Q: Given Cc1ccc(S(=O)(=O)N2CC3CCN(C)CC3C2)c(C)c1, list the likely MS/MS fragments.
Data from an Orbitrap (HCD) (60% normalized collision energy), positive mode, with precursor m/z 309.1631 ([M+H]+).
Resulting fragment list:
above 30% of base peak: 98.096 [C6H12N+], 110.096 [C7H12N+]. 5-30%: 44.049 [C2H6N+], 58.065 [C3H8N+], 68.049 [C4H6N+], 82.065 [C5H8N+], 83.073 [C5H9N+], 94.065 [C6H8N+], 96.080 [C6H10N+], 97.088 [C6H11N+], 105.069 [C8H9+], 139.123 [C8H15N2+].
